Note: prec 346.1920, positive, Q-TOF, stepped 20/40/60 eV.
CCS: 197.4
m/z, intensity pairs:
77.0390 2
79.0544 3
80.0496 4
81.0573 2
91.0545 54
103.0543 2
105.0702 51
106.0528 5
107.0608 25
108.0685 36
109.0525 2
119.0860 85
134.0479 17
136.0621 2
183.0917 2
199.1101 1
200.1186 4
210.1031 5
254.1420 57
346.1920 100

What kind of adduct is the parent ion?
[M+H]+
State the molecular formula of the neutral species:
C22H23N3O
Structure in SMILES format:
CC(C)(C(=O)Nc1ccc(NCc2ccccn2)cc1)c1ccccc1
What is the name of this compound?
2-methyl-2-phenyl-N-(4-{[(pyridin-2-yl)methyl]amino}phenyl)propanamide
